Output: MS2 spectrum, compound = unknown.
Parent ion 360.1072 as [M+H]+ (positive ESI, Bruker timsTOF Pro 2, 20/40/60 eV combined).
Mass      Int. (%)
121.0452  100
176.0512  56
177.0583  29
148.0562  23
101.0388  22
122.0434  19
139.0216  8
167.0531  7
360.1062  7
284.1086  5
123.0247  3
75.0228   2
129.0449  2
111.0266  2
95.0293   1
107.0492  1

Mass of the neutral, [M+H]+ basis: 360.1072 - 1.0073 = 359.0999 Da
Formula: C19H18FNO3S, +2.2 ppm, RDBE 11 (one of 95 candidates at 10 ppm).
Consistent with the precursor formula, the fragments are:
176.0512 C10H7FNO+, loss of C9H12O2S
167.0531 C9H11OS+, loss of C10H8FNO2
148.0562 C9H7FN+, loss of C10H12O3S
139.0216 C7H7OS+, loss of C12H12FNO2
101.0388 C8H5+, loss of C11H14FNO3S
Portions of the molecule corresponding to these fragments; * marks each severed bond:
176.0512 *Cc1coc(-c2ccc(F)cc2)n1
Best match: Cc1ccccc1OCCS(=O)Cc1coc(-c2ccc(F)cc2)n1 [C19H18FNO3S]
